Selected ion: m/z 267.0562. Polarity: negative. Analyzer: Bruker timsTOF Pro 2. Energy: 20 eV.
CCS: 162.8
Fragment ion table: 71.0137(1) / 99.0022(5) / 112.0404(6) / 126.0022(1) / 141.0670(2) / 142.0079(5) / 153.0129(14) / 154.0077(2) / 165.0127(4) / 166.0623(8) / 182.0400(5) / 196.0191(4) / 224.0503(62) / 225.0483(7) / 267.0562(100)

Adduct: [M-H]-
Formula: C10H12N4O3S
Smiles: CC(=O)N1CC(C(=O)Nc2nc(C(N)=O)cs2)C1
